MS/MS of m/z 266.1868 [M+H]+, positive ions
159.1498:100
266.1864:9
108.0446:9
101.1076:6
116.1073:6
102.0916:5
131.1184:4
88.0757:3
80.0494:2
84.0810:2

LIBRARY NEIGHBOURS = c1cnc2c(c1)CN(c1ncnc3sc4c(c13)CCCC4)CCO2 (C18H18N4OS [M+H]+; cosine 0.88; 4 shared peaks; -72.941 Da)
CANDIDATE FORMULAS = C7H23N9S (-0.7 ppm), C14H23N3O2 (+1.9 ppm), C11H24FN3O3 (-2.4 ppm), C13H28ClNO2 (-5.0 ppm), C7H20FN9O (+7.7 ppm); 7 CHNOPSFCl formulas within 10 ppm
FORMULA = C14H23N3O2
FRAGMENTS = 159.1498 C8H19N2O+, 108.0446 C6H6NO+, 101.1076 C5H13N2+
RDBE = 5
SMILES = Cc1cc[nH]c1C(=O)N1CCCN(C(C)CO)CC1
INSTRUMENT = Bruker timsTOF Pro 2
COLLISION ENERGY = stepped 20/40/60 eV
CCS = 159.1
